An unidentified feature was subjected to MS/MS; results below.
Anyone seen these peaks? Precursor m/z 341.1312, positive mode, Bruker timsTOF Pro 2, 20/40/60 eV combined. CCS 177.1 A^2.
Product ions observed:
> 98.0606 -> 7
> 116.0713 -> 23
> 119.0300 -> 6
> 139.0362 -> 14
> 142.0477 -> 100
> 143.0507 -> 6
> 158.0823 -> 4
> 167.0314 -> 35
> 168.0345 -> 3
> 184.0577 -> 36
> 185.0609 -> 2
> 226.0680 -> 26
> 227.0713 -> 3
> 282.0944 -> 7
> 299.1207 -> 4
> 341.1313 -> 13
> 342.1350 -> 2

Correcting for [M+H]+, the parent compound comes out at 341.1312 - 1.0073 = 340.1239 Da.
Mass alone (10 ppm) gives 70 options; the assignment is C16H18F2N2O4, error +1.4 ppm, RDBE 8.
Proposed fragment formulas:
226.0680 C11H10F2NO2+, loss of C5H9NO2
184.0577 C9H8F2NO+, loss of C7H11NO3
167.0314 C9H5F2O+, loss of C7H14N2O3
142.0477 C7H6F2N+, loss of C9H13NO4
139.0362 C8H5F2+, loss of C8H14N2O4
116.0713 C5H10NO2+, loss of C11H9F2NO2
98.0606 C5H8NO+, loss of C11H11F2NO3
Fragment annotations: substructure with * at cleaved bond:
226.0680 *C(=O)CC(NC(C)=O)c1c(F)cccc1F
184.0577 *C(NC(C)=O)c1c(F)cccc1F
167.0314 *C(=O)CC(*)c1c(F)cccc1F
142.0477 *NC(*)c1c(F)cccc1F
These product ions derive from CC(=O)NC(CC(=O)N1CCC(C(=O)O)C1)c1c(F)cccc1F, molecular formula C16H18F2N2O4.
Stereoisomers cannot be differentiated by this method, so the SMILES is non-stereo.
